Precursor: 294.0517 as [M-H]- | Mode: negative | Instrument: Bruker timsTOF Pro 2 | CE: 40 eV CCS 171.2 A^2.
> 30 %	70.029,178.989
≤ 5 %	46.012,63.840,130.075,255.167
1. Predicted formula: C12H13ClF3NO2
2. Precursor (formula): C12H12ClF3NO2-
3. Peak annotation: 178.989 C7H3ClF3-; 70.029 C3H4NO-
4. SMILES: CC(CCO)NC(=O)c1cc(Cl)cc(C(F)(F)F)c1
